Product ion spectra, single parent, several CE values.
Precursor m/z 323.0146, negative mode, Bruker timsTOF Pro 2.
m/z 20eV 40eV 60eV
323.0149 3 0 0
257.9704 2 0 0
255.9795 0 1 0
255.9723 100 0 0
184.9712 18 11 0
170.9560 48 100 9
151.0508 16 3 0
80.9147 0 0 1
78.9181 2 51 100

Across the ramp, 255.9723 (C8H7BrN3O2-) is the base peak at the low end and 78.9181 (Br-) at the high end.
1. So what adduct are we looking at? [M-H]-
2. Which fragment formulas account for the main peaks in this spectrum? 255.9723 C8H7BrN3O2-, 184.9712 C6H6BrN2-, 170.9560 C5H4BrN2-, 151.0508 C7H7N2O2-, 78.9181 Br-
3. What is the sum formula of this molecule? C12H13BrN4O2
4. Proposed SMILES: CC(CC#N)N(C)C(=O)C(=O)Nc1cncc(Br)c1
